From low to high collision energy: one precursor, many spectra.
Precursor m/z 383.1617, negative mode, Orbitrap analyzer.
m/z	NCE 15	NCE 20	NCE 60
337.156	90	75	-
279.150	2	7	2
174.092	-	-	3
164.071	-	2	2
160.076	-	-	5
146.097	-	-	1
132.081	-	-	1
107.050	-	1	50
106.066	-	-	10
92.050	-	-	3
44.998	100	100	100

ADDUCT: [M+HCOO]-
FRAGMENTS: 337.156 C20H21N2O3-; 107.050 C7H7O-; 106.066 C7H8N-
FORMULA: C20H22N2O3
SMILES: Cc1ccccc1OCC(=O)NCC1CC(=O)N(c2ccccc2)C1
